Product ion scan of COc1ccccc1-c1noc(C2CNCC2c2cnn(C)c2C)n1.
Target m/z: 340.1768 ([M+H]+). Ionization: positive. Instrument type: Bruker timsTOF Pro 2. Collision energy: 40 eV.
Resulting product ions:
94.066 (4, C6H8N+), 96.045 (6), 109.076 (100, C6H9N2+), 121.077 (25, C7H9N2+), 123.092 (32, C7H11N2+), 133.077 (4, C8H9N2+), 135.092 (13, C8H11N2+), 138.103 (42, C7H12N3+), 149.072 (7, C8H9N2O+), 150.103 (61, C8H12N3+), 163.088 (19, C9H11N2O+), 237.115 (5, C14H13N4+)
